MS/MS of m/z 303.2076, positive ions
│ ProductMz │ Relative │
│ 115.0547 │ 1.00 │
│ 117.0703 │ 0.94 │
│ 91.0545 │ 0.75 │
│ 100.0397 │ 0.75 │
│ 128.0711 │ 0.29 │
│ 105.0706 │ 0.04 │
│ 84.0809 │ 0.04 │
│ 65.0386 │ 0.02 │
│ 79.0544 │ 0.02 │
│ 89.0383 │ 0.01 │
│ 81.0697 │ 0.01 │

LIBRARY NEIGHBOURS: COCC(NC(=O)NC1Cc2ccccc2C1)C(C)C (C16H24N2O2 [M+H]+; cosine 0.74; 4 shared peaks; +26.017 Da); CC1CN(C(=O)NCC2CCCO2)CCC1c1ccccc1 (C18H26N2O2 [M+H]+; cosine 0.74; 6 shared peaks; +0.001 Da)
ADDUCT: [M+H]+
FORMULA: C18H26N2O2
PRECURSOR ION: C18H27N2O2+
FRAGMENTS: 128.0711 C6H10NO2+, 117.0703 C9H9+, 115.0547 C9H7+, 100.0397 C4H6NO2+, 91.0545 C7H7+
DIAGNOSTIC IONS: 91.0545 = benzyl/tropylium, 84.0809 = tetrahydropyridinium (piperidine type)
SMILES: CC1CCCC(c2ccccc2)N1CCCN1CCOC1=O
INSTRUMENT: Bruker timsTOF Pro 2
COLLISION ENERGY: 60 eV
CCS: 165.2
